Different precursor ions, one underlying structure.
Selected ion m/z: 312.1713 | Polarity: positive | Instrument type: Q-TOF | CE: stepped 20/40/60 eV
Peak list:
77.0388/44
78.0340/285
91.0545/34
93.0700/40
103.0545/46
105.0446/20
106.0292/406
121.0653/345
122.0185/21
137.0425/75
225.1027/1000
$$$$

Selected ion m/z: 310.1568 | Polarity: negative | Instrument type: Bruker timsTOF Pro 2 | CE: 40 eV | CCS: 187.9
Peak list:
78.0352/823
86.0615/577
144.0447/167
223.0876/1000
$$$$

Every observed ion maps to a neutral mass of 311.1640 from 312.1713 as [M+H]+; 311.1641 from 310.1568 as [M-H]-.
FORMULA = C18H21N3O2
FRAGMENTS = from the [M-H]- precursor, 223.0876 C14H11N2O-; 144.0447 C9H6NO-; 86.0615 C4H8NO-; 78.0352 C5H4N-
SMILES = CC(C)C(=O)NC(C)c1ccc(NC(=O)c2ccncc2)cc1
